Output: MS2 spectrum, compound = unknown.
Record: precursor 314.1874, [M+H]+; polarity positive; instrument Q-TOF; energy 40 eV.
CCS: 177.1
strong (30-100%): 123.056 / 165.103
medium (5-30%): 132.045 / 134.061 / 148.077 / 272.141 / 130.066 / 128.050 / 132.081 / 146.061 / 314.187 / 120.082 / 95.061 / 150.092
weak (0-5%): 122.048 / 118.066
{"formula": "C18H23N3O2", "smiles": "CCCn1nc(C)c(C(=O)N2CC(CO)c3ccccc32)c1C"}
